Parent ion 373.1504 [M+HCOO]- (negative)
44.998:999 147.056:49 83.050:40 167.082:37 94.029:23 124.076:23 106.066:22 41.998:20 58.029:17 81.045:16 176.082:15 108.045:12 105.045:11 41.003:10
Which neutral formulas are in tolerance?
C9H24N6O5S (-2.1 ppm), C11H25ClN4O5 (+2.6 ppm), C17H20N4O3 (-4.1 ppm); 26 CHNOPSFCl formulas within 5 ppm
Which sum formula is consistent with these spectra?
C17H20N4O3
Diagnostic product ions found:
41.998 = cyanate
SMILES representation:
Cc1noc(C)c1CCC(=O)NCc1ccc(-c2ccnn2C)o1
Instrument:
Orbitrap ID-X
Collision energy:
60% (normalized)
